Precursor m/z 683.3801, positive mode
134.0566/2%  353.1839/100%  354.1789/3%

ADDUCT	[2M+Na]+
FORMULA	C19H26N2O3
RDBE	8
INSTRUMENT	Bruker timsTOF Pro 2
COLLISION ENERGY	40 eV
CCS	264.1
